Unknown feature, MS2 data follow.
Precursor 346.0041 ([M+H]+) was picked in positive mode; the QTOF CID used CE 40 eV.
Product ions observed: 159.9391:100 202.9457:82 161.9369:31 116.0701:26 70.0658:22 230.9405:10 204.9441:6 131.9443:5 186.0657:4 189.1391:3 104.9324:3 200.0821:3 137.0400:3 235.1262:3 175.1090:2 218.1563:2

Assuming [M+H]+, what neutral mass results? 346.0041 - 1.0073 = 344.9968 Da.
The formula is C11H12BrN3O5 (+2.3 ppm, RDBE 7).
Interpreting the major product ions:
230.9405 C6H4BrN2O3+, loss of C5H9NO2
202.9457 C5H4BrN2O2+, loss of C6H9NO3
186.0657 C10H8N3O+, loss of CH5BrO4
116.0701 C5H10NO2+, loss of C6H3BrN2O3
70.0658 C4H8N+, loss of C7H5BrN2O5; pyrrolinium (proline/pyrrolidine immonium)
Substructure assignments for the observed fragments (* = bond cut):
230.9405 *C(=O)Cn1cc(Br)c(=O)[nH]c1=O
202.9457 *Cn1cc(Br)c(=O)[nH]c1=O
116.0701 *N1CCCC1C(=O)O
70.0658 *C1CCCN1*
Name: (2R)-1-[2-(5-bromo-2,4-dioxo-1,2,3,4-tetrahydropyrimidin-1-yl)acetyl]pyrrolidine-2-carboxylic acid; Formula: C11H12BrN3O5; SMILES: O=C(O)C1CCCN1C(=O)Cn1cc(Br)c(=O)[nH]c1=O
